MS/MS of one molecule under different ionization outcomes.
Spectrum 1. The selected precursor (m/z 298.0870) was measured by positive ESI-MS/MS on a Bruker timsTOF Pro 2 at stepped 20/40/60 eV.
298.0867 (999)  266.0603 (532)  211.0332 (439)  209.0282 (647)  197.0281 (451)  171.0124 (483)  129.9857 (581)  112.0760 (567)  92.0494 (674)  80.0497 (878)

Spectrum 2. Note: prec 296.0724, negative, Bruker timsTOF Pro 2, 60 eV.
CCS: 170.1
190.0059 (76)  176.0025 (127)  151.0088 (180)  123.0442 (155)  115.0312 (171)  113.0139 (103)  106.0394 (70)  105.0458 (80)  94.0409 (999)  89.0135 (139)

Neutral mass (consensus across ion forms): 297.0797 from 298.0870 as [M+H]+; 297.0797 from 296.0724 as [M-H]-
Molecular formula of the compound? C12H13ClFN5O. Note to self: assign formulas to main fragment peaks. from the [M+H]+ precursor, 266.0603 C11H10ClFN5+, 209.0282 C10H7ClFN2+, 171.0124 C7H5ClFN2+, 129.9857 C5H2ClFN+, 80.0497 C5H6N+. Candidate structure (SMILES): COC1CN(c2ncc(Cl)cc2F)CC1c1c[nH]nn1.
